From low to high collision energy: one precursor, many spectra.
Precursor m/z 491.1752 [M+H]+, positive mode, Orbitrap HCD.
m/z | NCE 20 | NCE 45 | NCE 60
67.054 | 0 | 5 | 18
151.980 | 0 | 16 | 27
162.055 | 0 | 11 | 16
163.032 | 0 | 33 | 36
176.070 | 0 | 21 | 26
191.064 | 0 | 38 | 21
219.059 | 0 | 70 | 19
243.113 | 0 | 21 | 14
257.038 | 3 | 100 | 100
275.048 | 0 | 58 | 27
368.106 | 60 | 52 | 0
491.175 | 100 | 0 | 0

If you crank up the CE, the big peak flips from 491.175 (C26H27N4O4S+) to 257.038 (C13H9N2O2S+).
Q: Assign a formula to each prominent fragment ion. 368.106 C19H18N3O3S+; 257.038 C13H9N2O2S+; 219.059 C11H11N2OS+; 176.070 C10H10NO2+; 162.055 C9H8NO2+; 67.054 C5H7+. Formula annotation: C26H26N4O4S. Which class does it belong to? Organoheterocyclic compounds / Thienopyrimidines. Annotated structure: COc1cccc(NC(=O)C2CCCN(c3nc4ccsc4c(=O)n3-c3cccc(OC)c3)C2)c1. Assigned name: N-(3-METHOXYPHENYL)-1-[3-(3-METHOXYPHENYL)-4-OXO-3H,4H-THIENO[3,2-D]PYRIMIDIN-2-YL]PIPERIDINE-3-CARBOXAMIDE.
